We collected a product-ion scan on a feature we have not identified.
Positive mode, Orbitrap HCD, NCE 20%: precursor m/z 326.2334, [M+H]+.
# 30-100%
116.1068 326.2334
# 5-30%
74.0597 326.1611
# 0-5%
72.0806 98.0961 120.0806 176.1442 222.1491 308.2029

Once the [M+H]+ adduct is accounted for, M = 326.2334 - 1.0073 = 325.2261 Da.
The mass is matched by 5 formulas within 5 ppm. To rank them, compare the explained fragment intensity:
C18H31NO4 +2.5 ppm, 96%
C11H31N7O2S +0.4 ppm, 92%
C16H33F2NOS +3.2 ppm, 91%
C15H32FNO5 -1.0 ppm, 89%
C19H27N5 -1.6 ppm, 9%
Unlike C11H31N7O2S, C18H31NO4 can explain m/z 176.1442, namely as C12H18N+.
Most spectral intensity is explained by C18H31NO4; it sits at +2.5 ppm with RDBE 4.
Taking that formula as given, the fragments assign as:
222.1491 C13H20NO2+, loss of C5H12O2
120.0806 C8H10N+, loss of C10H22O4
116.1068 C6H14NO+, loss of C12H18O3
74.0597 C3H8NO+, loss of C15H24O3
72.0806 C4H10N+, loss of C14H22O4
Fragment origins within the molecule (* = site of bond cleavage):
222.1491 *Cc1ccc(OCC(O)CNC(C)C)cc1
116.1068 *CC(O)CNC(C)C
74.0597 *CC(O)CN*
72.0806 *CNC(C)C
The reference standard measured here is Bisoprolol, C18H31NO4, CC(C)NCC(O)COc1ccc(COCCOC(C)C)cc1.
Molecule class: Benzenoids > Benzene and substituted derivatives > Benzylethers
